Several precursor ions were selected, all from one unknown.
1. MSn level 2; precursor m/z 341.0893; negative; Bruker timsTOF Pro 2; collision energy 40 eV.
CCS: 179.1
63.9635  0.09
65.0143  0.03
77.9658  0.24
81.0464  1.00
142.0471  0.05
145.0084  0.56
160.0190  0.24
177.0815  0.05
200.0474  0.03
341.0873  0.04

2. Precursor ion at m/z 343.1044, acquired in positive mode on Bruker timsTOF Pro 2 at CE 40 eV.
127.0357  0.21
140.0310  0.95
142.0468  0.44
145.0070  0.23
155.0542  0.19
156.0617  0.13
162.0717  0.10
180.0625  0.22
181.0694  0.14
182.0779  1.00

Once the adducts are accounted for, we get 342.0966 from 341.0893 as [M-H]-, 342.0971 from 343.1044 as [M+H]+.
Formula	C14H16F2N4O2S
Fragments	from the [M+H]+ precursor, 182.0779 C10H10F2N+; 180.0625 C10H8F2N+; 145.0070 C4H5N2O2S+; 142.0468 C7H6F2N+; 140.0310 C7H4F2N+
Smiles	Cn1cc(S(=O)(=O)NC2CCN(c3ccc(F)cc3F)C2)cn1
